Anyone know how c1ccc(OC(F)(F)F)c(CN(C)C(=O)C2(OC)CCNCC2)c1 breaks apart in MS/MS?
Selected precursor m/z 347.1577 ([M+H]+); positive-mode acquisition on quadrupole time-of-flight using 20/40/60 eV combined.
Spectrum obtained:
- TALL (30-100%): 347.1589,206.0799,175.0375,114.0923
- MEDIUM (5-30%): 218.0799,110.0595,109.0459,85.0659
- SHORT (0-5%): 286.1064,142.0871,83.0301
Ion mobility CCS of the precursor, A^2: 170.1
